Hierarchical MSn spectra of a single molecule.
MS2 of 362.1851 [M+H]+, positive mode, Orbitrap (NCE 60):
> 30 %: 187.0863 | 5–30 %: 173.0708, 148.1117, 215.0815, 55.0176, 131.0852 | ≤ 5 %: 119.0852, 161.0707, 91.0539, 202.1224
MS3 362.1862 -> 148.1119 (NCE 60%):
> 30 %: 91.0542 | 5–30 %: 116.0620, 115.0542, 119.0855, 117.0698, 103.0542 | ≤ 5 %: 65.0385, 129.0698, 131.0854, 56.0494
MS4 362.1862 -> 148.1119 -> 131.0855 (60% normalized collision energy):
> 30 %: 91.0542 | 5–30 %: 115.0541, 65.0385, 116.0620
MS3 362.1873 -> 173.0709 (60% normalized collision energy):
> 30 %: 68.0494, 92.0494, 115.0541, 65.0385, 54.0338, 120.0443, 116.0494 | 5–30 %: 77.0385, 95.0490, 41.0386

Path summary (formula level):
C22H24N3O2+ -(C12H10N2O2)-> C10H14N+ -(H3N)-> C10H11+
C22H24N3O2+ -(C12H15NO)-> C10H9N2O+
1. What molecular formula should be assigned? C22H23N3O2
2. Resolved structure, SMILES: O=c1[nH]c(CCCC(=O)N2Cc3ccccc3C(C)C2)nc2ccccc12
